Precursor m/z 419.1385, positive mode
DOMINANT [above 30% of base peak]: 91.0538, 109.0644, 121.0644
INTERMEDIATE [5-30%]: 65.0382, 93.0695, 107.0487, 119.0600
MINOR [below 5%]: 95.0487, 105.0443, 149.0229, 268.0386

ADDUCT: [M+H]+
FORMULA: C19H22N4O5S
DIAGNOSTIC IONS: 91.0538 = benzyl/tropylium
GROUPS: amide, methoxy, sulfonamide, benzene ring, furan, pyrazole
SMILES: O=C(c1cn[nH]c1-c1cc(S(=O)(=O)NCc2ccccc2OC)c(C)o1)N(C)C
NAME: 5-(4-{[(2-METHOXYPHENYL)METHYL]SULFAMOYL}-5-METHYLFURAN-2-YL)-N,N-DIMETHYL-1H-PYRAZOLE-4-CARBOXAMIDE
INSTRUMENT: Orbitrap ID-X
COLLISION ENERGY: 60% (normalized)
